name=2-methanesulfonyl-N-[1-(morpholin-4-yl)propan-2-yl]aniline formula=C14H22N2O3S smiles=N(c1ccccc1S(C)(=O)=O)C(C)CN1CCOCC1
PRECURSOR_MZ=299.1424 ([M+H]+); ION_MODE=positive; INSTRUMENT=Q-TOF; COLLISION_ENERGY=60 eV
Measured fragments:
above 30% of base peak:
118.065 [C8H8N+] / 128.108 [C7H14NO+] / 132.081 [C9H10N+]
5-30%:
77.039 [C6H5+] / 82.066 [C5H8N+] / 84.081 [C5H10N+] / 86.060 [C4H8NO+] / 91.054 / 92.050 [C6H6N+] / 93.058 [C6H7N+] / 98.060 [C5H8NO+] / 98.097 [C6H12N+] / 100.075 [C5H10NO+] / 104.050 / 106.066 / 113.084 [C6H11NO+] / 115.055 [C9H7+] / 117.058 [C8H7N+] / 126.092 [C7H12NO+]
below 5%:
109.010 [C6H5S+]
CCS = 162.3
